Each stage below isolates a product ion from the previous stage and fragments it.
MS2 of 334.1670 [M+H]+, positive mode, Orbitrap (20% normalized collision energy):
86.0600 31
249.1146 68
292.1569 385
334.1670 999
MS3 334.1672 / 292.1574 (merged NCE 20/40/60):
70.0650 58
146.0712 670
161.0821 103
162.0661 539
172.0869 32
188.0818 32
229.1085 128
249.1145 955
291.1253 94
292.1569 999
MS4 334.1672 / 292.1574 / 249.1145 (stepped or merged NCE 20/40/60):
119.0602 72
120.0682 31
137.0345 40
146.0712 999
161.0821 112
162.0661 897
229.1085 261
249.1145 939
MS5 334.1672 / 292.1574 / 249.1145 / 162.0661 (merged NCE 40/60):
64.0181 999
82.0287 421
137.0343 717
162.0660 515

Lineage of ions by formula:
C16H21FN5O2+, minus C2H2O gives C14H19FN5O+, minus C2H5N gives C12H14FN4O+
Suggest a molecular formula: C16H20FN5O2
Connectivity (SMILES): CC(=O)N1CCN(c2cc(-c3noc(C(C)(C)F)n3)ccn2)CC1
